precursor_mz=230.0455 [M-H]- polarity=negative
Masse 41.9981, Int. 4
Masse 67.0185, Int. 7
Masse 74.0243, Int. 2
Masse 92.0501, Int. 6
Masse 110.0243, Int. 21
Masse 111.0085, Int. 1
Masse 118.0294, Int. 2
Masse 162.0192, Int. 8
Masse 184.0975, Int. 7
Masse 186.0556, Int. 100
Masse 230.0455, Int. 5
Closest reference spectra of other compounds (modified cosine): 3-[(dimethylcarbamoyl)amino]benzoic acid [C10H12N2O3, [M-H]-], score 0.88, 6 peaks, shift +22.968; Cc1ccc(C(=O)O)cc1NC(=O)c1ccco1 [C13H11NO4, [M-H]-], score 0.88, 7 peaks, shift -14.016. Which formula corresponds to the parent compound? C12H9NO4. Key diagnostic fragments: 41.9981 = cyanate. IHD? 9. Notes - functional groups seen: carboxylic acid; amide; benzene ring; furan. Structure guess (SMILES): O=C(O)c1cccc(NC(=O)c2ccco2)c1. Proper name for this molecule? 3-(furan-2-amido)benzoic acid. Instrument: Orbitrap ID-X. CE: NCE 30%.
